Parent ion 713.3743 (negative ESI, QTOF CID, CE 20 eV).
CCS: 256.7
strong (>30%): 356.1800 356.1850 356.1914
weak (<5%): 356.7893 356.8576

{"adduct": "[2M-H]-", "neutral_mass": "357.1913", "formula": "C17H23N7O2", "fragments": "356.1850 C17H22N7O2-", "rdbe": "10"}
